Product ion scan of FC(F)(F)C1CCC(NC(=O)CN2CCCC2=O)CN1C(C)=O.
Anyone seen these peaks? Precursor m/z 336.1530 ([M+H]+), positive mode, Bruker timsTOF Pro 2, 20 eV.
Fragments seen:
98.0608  43 <C5H8NO+>
126.0556  81
152.0691  3 <C6H9F3N+>
276.1325  4 <C12H17F3N3O+>
294.1427  100 <C12H19F3N3O2+>
336.1536  24 <C14H21F3N3O3+>
